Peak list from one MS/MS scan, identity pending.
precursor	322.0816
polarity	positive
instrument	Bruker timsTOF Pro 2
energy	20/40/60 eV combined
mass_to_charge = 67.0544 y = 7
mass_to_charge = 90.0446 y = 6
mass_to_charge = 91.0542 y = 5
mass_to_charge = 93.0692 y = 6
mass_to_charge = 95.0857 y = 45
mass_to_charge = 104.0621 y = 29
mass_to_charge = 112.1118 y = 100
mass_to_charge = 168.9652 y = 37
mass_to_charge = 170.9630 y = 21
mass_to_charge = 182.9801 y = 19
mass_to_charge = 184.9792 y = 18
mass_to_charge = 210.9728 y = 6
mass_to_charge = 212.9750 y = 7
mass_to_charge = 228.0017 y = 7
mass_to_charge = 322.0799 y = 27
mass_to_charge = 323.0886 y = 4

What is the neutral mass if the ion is [M+H-H2O]+? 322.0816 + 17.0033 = 339.0849 Da.
Elemental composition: C16H22BrNO2, +4.4 ppm, RDBE 6.
Peak-by-peak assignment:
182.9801 C8H8Br+, loss of C8H13NO
168.9652 C7H6Br+, loss of C9H15NO
112.1118 C7H14N+, loss of C9H7BrO
104.0621 C8H8+, loss of C8H13BrNO
95.0857 C7H11+, loss of C9H10BrNO
ID: O=C(CCc1ccc(Br)cc1)NCC1CCCC(O)C1  FORMULA: C16H22BrNO2
